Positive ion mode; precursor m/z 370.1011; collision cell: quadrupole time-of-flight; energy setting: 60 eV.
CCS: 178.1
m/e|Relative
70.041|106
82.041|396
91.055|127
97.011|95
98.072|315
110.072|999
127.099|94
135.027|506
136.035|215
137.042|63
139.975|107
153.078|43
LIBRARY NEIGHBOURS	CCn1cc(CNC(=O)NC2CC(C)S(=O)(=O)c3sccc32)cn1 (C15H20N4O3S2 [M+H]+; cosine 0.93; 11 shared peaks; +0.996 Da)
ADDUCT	[M+H]+
NEUTRAL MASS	369.0929
FORMULA	C14H19N5O3S2
PRECURSOR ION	C14H20N5O3S2+
SMILES	S1(=O)(=O)c2sccc2C(NC(=O)NCc2ncnn2CC)CC1C
